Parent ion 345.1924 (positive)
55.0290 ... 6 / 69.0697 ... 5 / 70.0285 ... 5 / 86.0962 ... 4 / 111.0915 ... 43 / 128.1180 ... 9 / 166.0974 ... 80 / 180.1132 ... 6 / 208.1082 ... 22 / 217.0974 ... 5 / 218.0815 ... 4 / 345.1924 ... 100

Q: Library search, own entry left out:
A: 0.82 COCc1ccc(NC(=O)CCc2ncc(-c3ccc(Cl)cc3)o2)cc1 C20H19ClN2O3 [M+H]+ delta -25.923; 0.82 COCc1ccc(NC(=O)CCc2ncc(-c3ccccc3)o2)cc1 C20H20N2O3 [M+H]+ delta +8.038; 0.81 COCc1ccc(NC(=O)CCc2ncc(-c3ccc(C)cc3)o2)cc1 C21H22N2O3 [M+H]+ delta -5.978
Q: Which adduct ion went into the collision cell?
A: [M+H]+
Q: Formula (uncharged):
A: C18H24N4O3
Q: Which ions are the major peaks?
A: 208.1082 C10H14N3O2+, 180.1132 C9H14N3O+, 166.0974 C8H12N3O+, 128.1180 C6H14N3+, 111.0915 C6H11N2+, 70.0285 C3H4NO+, 69.0697 C5H9+, 55.0290 C2H3N2+
Q: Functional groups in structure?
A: amide; lactam; guanidine; benzene ring; piperidine
Q: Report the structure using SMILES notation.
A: CCOc1ccc(NC(=O)C2CC(=O)NC(N3CCCCC3)=N2)cc1
Q: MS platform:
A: Orbitrap ID-X, MSn scans merged into one pseudo-MS2
Q: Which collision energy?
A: NCE 20/40/45/60 merged
